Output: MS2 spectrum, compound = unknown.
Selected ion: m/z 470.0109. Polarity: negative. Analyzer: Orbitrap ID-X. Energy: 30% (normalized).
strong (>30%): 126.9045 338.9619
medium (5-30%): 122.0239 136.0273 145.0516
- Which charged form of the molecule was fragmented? [M]-
- Parent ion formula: C19H13IN5O2-
- For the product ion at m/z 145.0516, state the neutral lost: C12H8INO2
- Telltale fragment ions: 126.9045 = iodide
- Composition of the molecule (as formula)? C19H13IN5O2+
- Class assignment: Organoheterocyclic compounds > Azoles > Tetrazoles
- SMILES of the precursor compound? O=[N+]([O-])c1ccc(-[n+]2nc(-c3ccccc3)nn2-c2ccc(I)cc2)cc1
- What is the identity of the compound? Iodonitrotetrazolium
